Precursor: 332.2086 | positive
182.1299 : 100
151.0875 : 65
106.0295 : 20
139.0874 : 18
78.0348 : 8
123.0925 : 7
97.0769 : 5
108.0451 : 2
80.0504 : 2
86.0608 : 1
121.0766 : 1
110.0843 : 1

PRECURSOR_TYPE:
[M+H]+
So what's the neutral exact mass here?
331.2008
Identify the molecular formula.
C17H25N5O2
MS2 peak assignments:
182.1299 C9H16N3O+; 151.0875 C8H11N2O+; 139.0874 C7H11N2O+; 106.0295 C6H4NO+; 78.0348 C5H4N+
Functional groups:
amide; tertiary amine; morpholine; pyrazole
Enter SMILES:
Cc1n[nH]c(C)c1C1COCCN1Cc1ccc(C(=O)N(C)C)[nH]1
Which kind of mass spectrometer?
Bruker timsTOF Pro 2
Energy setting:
stepped 20/40/60 eV
Collision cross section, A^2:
175.8
